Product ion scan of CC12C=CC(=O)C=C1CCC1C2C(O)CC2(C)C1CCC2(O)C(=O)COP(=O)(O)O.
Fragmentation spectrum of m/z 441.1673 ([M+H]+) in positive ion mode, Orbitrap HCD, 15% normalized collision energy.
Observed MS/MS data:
BEGIN PEAKS
{307.170, 100} C21H23O2+
{147.080, 93} C10H11O+
{289.160, 56} C21H21O+
{325.180, 50} C21H25O3+
{237.128, 35} C17H17O+
{265.159, 32} C19H21O+
{279.175, 29} C20H23O+
{171.080, 26} C12H11O+
{161.096, 24} C11H13O+
{223.113, 20} C16H15O+
{423.157, 19} C21H28O7P+
{239.144, 19} C17H19O+
{173.097, 16} C12H13O+
END PEAKS
